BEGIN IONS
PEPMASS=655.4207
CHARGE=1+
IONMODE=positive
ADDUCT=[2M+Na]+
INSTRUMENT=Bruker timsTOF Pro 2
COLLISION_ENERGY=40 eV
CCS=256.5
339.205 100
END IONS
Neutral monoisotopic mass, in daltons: 316.2151. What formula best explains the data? C19H28N2O2. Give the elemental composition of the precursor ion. C38H56N4NaO4+. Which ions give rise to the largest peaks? 339.205 C19H28N2NaO2+. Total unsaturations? 7.
